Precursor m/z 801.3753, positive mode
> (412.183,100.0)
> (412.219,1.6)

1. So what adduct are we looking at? [2M+Na]+
2. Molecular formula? C18H26F3N3O3
3. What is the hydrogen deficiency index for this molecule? 6
4. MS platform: Bruker timsTOF Pro 2
5. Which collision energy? stepped 20/40/60 eV
6. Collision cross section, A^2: 258.7
